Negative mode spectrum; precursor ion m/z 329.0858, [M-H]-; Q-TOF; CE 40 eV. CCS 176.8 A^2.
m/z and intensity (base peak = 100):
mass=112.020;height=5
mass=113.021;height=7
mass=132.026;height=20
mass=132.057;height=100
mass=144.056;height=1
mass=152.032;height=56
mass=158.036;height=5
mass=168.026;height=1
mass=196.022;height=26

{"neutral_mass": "330.0928", "precursor_ion": "C16H11F2N4O2-", "formula": "C16H12F2N4O2", "groups": "amide, benzene ring, imidazole, aryl fluoride", "smiles": "O=C(CNC(=O)c1cc(F)cc(F)c1)Nc1nc2ccccc2[nH]1", "name": "N-(1H-1,3-benzodiazol-2-yl)-2-[(3,5-difluorophenyl)formamido]acetamide"}
